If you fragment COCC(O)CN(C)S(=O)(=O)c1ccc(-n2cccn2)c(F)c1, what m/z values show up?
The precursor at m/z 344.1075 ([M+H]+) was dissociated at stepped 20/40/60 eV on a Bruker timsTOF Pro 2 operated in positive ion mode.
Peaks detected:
    161.051:100
    225.013:86
    268.056:64
    177.046:52
    134.040:47
    344.107:16
    135.039:12
    141.045:11
    312.082:10
    149.051:10
    107.029:9
    108.025:8
